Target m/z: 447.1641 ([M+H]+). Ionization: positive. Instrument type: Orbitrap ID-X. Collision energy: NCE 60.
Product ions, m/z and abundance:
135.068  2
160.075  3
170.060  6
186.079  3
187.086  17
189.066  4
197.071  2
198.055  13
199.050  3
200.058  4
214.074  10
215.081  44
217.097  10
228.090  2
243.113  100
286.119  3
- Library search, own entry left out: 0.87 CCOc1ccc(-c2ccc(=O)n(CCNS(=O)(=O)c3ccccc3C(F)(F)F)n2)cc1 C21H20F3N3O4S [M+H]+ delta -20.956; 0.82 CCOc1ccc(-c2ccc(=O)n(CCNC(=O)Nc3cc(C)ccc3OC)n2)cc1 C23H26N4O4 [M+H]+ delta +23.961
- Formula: C22H21F3N4O3
- Which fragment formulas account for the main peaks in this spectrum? 243.113 C14H15N2O2+, 215.081 C12H11N2O2+, 214.074 C12H10N2O2+, 198.055 C12H8NO2+, 187.086 C11H11N2O+
- Functional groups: urea, benzene ring, trifluoromethyl
- Write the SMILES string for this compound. CCOc1ccc(-c2ccc(=O)n(CCNC(=O)Nc3ccc(C(F)(F)F)cc3)n2)cc1
